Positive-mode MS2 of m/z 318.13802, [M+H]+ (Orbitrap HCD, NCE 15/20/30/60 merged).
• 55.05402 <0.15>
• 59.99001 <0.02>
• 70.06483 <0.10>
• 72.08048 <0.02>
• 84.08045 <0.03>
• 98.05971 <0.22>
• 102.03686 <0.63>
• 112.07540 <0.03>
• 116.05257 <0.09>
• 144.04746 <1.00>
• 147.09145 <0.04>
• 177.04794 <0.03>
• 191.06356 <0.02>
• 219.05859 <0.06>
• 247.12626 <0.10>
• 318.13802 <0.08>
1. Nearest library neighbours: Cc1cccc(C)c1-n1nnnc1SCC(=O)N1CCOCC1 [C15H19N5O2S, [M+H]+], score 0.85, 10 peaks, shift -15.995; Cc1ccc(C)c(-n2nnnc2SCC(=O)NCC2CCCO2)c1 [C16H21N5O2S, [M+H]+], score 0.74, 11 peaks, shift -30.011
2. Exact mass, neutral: 317.1310
3. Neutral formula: C15H19N5OS
4. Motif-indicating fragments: 70.06483 = pyrrolinium (proline/pyrrolidine immonium)
5. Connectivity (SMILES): Cc1ccc(-n2nnnc2SCC(=O)N2CCCC2)cc1C
6. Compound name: 2-[1-(3,4-dimethylphenyl)tetrazol-5-yl]sulfanyl-1-pyrrolidin-1-ylethanone
